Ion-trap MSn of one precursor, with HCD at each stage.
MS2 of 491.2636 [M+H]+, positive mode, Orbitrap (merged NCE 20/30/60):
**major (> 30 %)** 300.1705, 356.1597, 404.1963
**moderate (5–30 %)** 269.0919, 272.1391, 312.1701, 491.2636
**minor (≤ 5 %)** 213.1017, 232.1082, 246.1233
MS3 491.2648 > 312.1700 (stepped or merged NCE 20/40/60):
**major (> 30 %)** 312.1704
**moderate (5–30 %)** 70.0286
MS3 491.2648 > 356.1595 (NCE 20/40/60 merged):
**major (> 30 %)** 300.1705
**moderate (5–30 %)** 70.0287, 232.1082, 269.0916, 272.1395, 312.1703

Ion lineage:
C28H35N4O4+ -(C10H13NO2)-> C18H22N3O2+
C28H35N4O4+ -(C9H13N)-> C19H22N3O4+
FORMULA: C28H34N4O4
SMILES: CC(C)c1ccc(NC(=O)CN2C(=O)C3CCCCN3c3ccc(C(=O)N4CCOCC4)cc32)cc1
